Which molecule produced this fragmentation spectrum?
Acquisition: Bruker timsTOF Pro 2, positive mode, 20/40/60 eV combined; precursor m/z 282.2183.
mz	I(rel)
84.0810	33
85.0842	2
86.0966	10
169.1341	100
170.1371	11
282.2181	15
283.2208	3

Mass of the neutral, [M+H]+ basis: 282.2183 - 1.0073 = 281.2110 Da
10 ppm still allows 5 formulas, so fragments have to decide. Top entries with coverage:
C8H27N9S 0.0 ppm, 27%
C15H27N3O2 +2.5 ppm, 89%
C10H28ClN7 +5.5 ppm, 6%
C8H24FN9O +8.0 ppm, 27%
Formula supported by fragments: C15H27N3O2, +2.5 ppm, RDBE 4.
Interpretation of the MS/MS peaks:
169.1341 C9H17N2O+, loss of C6H11NO
86.0966 C5H12N+, loss of C10H16N2O2; leucine/isoleucine immonium
84.0810 C5H10N+, loss of C10H18N2O2; tetrahydropyridinium (piperidine type)
Fragment-to-structure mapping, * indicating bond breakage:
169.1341 *N1CCCC(N2CCCC2=O)C1
86.0966 *C(N)C(C)CC
84.0810 *C(N)C(C)CC
Candidate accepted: CCC(C)C(N)C(=O)N1CCCC(N2CCCC2=O)C1, C15H27N3O2.
